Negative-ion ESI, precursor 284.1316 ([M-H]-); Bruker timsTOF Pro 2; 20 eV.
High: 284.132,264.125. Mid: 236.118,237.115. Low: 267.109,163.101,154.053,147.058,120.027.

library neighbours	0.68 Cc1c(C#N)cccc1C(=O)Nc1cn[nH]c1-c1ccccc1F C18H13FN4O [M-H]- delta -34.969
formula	C15H16FN5
fragments	267.109 C15H12FN4-; 237.115 C14H13N4-; 163.101 C8H11N4-
smiles	N#Cc1ccc(F)cc1CN1CCCCC1c1nc[nH]n1
